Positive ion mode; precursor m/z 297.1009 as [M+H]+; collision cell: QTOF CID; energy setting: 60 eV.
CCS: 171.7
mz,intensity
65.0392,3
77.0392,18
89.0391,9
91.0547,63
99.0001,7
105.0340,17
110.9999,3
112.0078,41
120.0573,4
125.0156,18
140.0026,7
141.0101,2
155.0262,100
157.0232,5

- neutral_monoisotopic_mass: 296.0928
- The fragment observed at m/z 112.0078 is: C6H5Cl+
- Notable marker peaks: 125.0156 = chlorobenzyl; 91.0547 = benzyl/tropylium; 77.0392 = phenyl
- what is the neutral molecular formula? C14H17ClN2O3
- Give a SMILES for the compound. COc1ccc(CN2CC3(C2)CN(C)C(=O)O3)c(Cl)c1
- Can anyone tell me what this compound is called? 2-[(2-chloro-4-methoxyphenyl)methyl]-7-methyl-5-oxa-2,7-diazaspiro[3.4]octan-6-one
